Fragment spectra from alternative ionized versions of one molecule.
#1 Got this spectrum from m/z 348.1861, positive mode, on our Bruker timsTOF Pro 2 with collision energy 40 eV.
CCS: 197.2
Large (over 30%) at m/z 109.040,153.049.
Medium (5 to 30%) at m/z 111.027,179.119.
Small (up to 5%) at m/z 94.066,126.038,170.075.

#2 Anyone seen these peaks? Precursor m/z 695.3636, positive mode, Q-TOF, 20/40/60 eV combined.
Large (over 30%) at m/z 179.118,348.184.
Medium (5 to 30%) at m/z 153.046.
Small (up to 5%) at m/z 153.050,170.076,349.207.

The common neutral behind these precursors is 347.1788 from 348.1861 as [M+H]+, 347.1782 from 695.3636 as [2M+H]+.
1. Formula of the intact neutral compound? C17H25N5OS
2. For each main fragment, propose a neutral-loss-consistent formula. from the [M+H]+ precursor, 179.119 C10H15N2O+, 170.075 C7H12N3S+, 153.049 C7H9N2S+, 109.040 C5H5N2O+
3. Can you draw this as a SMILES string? CCC(CC)n1ncc(C(=O)NC2CCc3nc(N)sc3C2)c1C
